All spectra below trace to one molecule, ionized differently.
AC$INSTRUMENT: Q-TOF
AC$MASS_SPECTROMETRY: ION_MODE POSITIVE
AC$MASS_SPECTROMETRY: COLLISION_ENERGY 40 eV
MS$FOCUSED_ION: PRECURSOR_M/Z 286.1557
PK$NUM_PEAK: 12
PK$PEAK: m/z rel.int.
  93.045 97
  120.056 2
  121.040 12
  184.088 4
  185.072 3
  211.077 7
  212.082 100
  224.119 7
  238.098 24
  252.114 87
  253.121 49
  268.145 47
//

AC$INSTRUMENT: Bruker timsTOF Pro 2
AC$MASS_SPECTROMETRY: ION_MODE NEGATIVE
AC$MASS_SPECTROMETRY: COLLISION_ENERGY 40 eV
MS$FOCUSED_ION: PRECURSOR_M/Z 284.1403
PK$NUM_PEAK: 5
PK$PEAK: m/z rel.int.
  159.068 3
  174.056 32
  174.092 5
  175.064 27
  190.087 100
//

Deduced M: 285.1484 from 286.1557 as [M+H]+, 285.1476 from 284.1403 as [M-H]-.
Candidate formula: C16H19N3O2. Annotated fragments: from the [M-H]- precursor, 190.087 C11H12NO2-; 175.064 C10H9NO2-; 174.092 C11H12NO-; 174.056 C10H8NO2-. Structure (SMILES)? Cc1cnc(C(=O)Nc2cc(C(C)(C)C)ccc2O)cn1.
